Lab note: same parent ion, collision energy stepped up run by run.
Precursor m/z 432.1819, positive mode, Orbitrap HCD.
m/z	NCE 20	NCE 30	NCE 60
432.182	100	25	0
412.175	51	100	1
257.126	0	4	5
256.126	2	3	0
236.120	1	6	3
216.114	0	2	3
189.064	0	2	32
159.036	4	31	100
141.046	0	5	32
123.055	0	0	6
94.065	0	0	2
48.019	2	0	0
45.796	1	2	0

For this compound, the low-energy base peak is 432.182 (C19H23F5N5O+) and the high-energy base peak is 159.036 (C6H5F2N2O+).
Question: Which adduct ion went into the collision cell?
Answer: [M+H]+
Question: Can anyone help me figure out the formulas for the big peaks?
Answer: 412.175 C19H22F4N5O+, 189.064 C8H8F3N2+, 159.036 C6H5F2N2O+, 141.046 C6H6FN2O+
Question: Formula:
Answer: C19H22F5N5O
Question: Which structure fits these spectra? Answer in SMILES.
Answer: CN(CC1CCN(C(=O)c2cn(C)nc2C(F)F)CC1)c1cc(C(F)(F)F)ccn1
